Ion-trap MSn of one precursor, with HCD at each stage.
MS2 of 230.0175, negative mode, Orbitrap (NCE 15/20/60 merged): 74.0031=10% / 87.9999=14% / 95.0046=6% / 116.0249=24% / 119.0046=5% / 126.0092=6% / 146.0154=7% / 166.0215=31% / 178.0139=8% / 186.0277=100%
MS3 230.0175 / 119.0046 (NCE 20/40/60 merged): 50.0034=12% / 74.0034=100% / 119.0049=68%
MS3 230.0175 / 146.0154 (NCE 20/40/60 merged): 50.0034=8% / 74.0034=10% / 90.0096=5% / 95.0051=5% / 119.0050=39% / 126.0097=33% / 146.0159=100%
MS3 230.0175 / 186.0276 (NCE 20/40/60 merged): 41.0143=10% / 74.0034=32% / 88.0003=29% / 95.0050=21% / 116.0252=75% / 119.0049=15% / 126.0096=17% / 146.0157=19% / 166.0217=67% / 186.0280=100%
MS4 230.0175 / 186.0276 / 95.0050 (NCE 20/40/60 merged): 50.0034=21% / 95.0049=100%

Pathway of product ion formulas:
C8H3F3N3O2-, minus CH2F2O2 gives C7HFN3-
C8H3F3N3O2-, minus CO2 gives C7H3F3N3-
Adduct: [M-H]-
Formula: C8H4F3N3O2
Name: 8-(trifluoromethyl)-[1,2,4]triazolo[4,3-a]pyridine-3-carboxylic acid
Smiles: O=C(O)c1nnc2c(C(F)(F)F)cccn12
